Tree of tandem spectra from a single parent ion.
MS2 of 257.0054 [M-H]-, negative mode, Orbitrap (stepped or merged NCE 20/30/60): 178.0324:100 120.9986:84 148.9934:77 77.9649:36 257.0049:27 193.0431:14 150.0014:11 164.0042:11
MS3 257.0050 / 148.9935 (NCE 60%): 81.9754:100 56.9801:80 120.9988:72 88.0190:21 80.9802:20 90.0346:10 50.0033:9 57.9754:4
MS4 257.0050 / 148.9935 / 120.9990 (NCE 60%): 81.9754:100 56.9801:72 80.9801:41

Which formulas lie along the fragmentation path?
C9H9N2O3S2-, minus C2H6NO2S gives C7H3NOS-, minus CO gives C6H3NS-
Q: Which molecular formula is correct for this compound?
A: C9H10N2O3S2
Q: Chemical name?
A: ethoxzolamide
Q: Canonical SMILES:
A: CCOc1ccc2nc(S(N)(=O)=O)sc2c1
